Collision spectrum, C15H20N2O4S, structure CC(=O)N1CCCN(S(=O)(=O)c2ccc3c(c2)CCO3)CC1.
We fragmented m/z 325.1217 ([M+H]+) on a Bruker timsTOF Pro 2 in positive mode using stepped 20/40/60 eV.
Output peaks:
#m/z (Th) | Relative intensity
65.0384 | 4
91.0542 | 37
98.0837 | 4
99.0916 | 12
119.0494 | 79
135.0444 | 30
141.1028 | 4
163.0541 | 11
183.0117 | 44
283.1116 | 100
285.1101 | 7
325.1220 | 56
